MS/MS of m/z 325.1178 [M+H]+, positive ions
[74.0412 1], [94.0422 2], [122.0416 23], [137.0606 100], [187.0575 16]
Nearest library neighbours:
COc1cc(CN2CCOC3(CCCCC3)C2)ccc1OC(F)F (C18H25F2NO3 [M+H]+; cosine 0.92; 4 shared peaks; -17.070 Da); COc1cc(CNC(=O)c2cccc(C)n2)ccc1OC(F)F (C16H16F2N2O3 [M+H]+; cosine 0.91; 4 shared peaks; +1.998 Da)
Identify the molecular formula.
C13H16F4N2O3
Which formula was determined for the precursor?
C13H17F4N2O3+
Hydrogen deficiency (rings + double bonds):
5
Does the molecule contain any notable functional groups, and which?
methoxy, urea, benzene ring
Proposed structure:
COc1cc(CNC(=O)N(C)CC(F)F)ccc1OC(F)F
Instrument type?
Bruker timsTOF Pro 2
CE:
40 eV
CCS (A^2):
169.6
